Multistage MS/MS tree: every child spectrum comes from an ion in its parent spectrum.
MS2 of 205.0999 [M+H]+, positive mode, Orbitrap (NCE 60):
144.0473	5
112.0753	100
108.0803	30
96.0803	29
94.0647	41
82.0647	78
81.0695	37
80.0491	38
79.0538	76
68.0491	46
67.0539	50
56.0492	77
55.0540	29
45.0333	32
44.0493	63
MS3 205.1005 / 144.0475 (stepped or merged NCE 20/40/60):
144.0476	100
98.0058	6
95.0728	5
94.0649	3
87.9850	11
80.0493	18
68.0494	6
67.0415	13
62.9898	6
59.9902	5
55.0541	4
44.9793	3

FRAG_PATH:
C8H17N2O2S+, minus C2H7NO gives C6H10NOS+
- Give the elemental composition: C8H16N2O2S
- Please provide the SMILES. N=S1(=O)CCC2(CC1)CNCCO2
